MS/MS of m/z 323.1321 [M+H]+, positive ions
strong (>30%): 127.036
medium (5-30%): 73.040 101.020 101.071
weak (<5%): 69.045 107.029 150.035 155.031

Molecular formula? C15H16F2N4O2. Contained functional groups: urea; benzene ring; imidazole; aryl fluoride. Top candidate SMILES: O=C(NCCCn1ccnc1)NC1COc2cc(F)cc(F)c21. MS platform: Bruker timsTOF Pro 2. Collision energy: 60 eV. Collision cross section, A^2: 172.1.
